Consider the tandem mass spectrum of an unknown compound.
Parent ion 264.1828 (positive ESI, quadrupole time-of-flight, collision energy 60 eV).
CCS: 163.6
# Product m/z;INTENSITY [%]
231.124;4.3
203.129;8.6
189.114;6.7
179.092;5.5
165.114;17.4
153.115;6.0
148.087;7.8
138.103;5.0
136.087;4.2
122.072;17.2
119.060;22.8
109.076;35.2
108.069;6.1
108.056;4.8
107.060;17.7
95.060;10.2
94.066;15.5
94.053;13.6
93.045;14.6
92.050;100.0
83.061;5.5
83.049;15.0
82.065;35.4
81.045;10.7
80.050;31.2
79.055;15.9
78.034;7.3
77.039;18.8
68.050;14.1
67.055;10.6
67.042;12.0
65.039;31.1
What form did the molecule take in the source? [M+H]+. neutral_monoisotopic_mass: 263.1746. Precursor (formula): C13H22N5O+. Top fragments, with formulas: 109.076 C6H9N2+, 92.050 C6H6N+, 82.065 C5H8N+. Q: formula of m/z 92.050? C6H6N+. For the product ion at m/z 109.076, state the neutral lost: C7H13N3O. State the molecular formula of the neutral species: C13H21N5O. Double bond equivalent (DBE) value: 6. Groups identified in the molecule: amide, pyrrolidine. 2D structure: n1nc(CC)c(CC)nc1N1CC(C)C(C(N)=O)C1.
